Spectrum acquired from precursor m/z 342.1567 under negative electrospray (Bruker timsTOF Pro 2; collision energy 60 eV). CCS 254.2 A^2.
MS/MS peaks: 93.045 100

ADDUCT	[M+HCOO]-
FORMULA	C16H19N5O
FRAGMENTS	93.045 C5H5N2-
RDBE	10
SMILES	O=C(Nc1cccnc1)NC1CCN(c2ccccn2)CC1
